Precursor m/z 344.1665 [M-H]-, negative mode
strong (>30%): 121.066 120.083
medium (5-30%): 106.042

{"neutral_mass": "345.1740", "candidate_formulas": "C10H22F3N7O3 (+0.4 ppm), C20H24FNO3 (-0.7 ppm), C17H28ClNO4 (+9.0 ppm); 44 CHNOPSFCl formulas within 10 ppm", "formula": "C20H24FNO3", "fragments": "121.066 C8H9O-, 106.042 C7H6O-", "groups": "amide; alcohol; benzene ring; aryl fluoride", "smiles": "Cc1cc(C)cc(OCC(=O)NCC(CO)Cc2ccc(F)cc2)c1", "instrument": "Bruker timsTOF Pro 2", "collision_energy": "60 eV", "ccs": "184.7"}
